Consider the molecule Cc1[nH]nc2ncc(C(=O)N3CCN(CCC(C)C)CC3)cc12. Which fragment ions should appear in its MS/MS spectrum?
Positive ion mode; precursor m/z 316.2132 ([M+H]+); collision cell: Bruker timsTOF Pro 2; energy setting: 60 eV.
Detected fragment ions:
| m/z | rel. int. | ion |
|---|---|---|
| 77.039 | 4 |  |
| 78.034 | 17 | C5H4N+ |
| 79.029 | 5 |  |
| 91.029 | 5 | C5H3N2+ |
| 105.045 | 47 | C6H5N2+ |
| 106.042 | 15 |  |
| 117.033 | 5 |  |
| 132.056 | 100 | C7H6N3+ |
| 160.051 | 52 | C8H6N3O+ |
CCS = 187.5
